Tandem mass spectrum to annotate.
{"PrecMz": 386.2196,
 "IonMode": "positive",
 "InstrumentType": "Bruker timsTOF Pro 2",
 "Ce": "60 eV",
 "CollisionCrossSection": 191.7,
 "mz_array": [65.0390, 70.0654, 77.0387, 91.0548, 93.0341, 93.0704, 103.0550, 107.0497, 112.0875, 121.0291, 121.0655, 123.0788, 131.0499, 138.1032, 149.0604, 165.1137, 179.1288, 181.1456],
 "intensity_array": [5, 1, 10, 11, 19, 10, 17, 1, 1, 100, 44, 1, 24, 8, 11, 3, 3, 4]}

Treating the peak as [M+H]+ leaves a neutral of 386.2196 - 1.0073 = 385.2123 Da.
My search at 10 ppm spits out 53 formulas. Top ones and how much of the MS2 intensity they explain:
C17H28FN5O4 -0.5 ppm, 100%
C18H32N3O4P -1.9 ppm, 100%
C20H27N5O3 +2.4 ppm, 100%
C15H28ClN9O +4.6 ppm, 100%
C14H28N9O2P +5.1 ppm, 100%
Rather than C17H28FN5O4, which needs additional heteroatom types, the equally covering C20H27N5O3 is selected (+2.4 ppm, RDBE 10).
The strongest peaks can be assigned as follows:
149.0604 C9H9O2+, loss of C11H19N5O
131.0499 C9H7O+, loss of C11H21N5O2
121.0655 C8H9O+, loss of C12H19N5O2
121.0291 C7H5O2+, loss of C13H23N5O
103.0550 C8H7+, loss of C12H21N5O3
93.0341 C6H5O+, loss of C14H23N5O2
91.0548 C7H7+, loss of C13H21N5O3
The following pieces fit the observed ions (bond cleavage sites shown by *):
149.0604 *C(=O)c1ccccc1OCC
121.0655 *c1ccccc1OCC
121.0291 *Oc1ccccc1C(*)=O
93.0341 *Oc1ccccc1*
Conclusion: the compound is CCOc1ccccc1C(=O)NCC(=O)N1CCn2c(C(C)C)nnc2C1C, formula C20H27N5O3.
